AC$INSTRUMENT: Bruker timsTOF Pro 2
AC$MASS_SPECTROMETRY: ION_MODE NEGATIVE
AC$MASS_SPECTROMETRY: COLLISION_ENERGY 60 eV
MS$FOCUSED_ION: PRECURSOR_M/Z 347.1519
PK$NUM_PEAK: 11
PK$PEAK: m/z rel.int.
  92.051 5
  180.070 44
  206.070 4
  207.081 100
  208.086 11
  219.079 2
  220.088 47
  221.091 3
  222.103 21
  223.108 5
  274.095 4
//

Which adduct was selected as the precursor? [M-H]-. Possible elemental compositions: C20H20N4O2 (+1.6 ppm), C10H21FN10OS (-3.7 ppm), C10H26F2N6OS2 (+4.1 ppm), C9H22F2N6O6 (+6.6 ppm), C12H27F2N2O5P (-9.7 ppm); 63 CHNOPSFCl formulas within 10 ppm. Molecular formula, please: C20H20N4O2. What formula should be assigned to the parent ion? C20H19N4O2-. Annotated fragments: 222.103 C14H12N3-; 220.088 C14H10N3-; 92.051 C6H6N-. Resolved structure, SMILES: Cn1c(-c2cccc(NC(=O)C3CCNC(=O)C3)c2)nc2ccccc21.
